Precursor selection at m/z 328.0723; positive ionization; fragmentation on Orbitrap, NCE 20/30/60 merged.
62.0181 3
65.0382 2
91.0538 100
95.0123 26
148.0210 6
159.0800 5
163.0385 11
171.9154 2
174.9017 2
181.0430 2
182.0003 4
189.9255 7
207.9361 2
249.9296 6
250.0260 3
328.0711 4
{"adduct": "[M+H]+", "formula": "C18H14ClNO3", "diagnostic_ions": "91.0538 = benzyl/tropylium", "groups": "amide, benzene ring, furan, aryl chloride", "smiles": "O=C(Nc1cc(Cl)ccc1OCc1ccccc1)c1ccco1"}
